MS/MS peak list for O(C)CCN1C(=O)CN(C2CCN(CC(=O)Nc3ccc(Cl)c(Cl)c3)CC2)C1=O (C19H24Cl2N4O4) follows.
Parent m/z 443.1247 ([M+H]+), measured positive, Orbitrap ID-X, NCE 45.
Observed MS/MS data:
# INTENSE [> 30 %]
211.1079 [C10H15N2O3+], 96.0807 [C6H10N+], 44.0495 [C2H6N+], 254.1501 [C12H20N3O3+]
# MODERATE [5–30 %]
173.9874 [C7H6Cl2N+], 84.0807 [C5H10N+], 285.0560 [C13H15Cl2N2O+], 231.0090 [C9H9Cl2N2O+], 124.0757 [C7H10NO+]
# FAINT [≤ 5 %]
179.0819 [C9H11N2O2+], 153.0659 [C7H9N2O2+], 197.0922 [C9H13N2O3+], 225.1235 [C11H17N2O3+]
